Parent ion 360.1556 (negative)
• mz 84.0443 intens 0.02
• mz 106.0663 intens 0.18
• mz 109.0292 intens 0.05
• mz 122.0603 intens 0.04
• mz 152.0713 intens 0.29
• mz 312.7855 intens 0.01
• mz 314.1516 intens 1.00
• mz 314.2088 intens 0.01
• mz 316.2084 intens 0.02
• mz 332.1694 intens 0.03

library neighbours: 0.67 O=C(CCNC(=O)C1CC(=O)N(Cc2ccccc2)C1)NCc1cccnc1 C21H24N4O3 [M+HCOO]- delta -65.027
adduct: [M+HCOO]-
candidate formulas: C10H18FN9O2 (+2.1 ppm), C17H21N3O3 (-2.8 ppm), C8H23FN7O3P (-3.2 ppm), C10H27ClN5O2P (-5.4 ppm); 32 CHNOPSFCl formulas within 10 ppm
formula: C17H21N3O3
neutral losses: CH2O2 (formic acid from the adduct) to 314.1516
rdbe: 9
smiles: Cc1cnccc1CCNC(=O)N1CCOC(c2ccco2)C1
instrument: Bruker timsTOF Pro 2
collision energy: 20 eV
ccs: 189.6
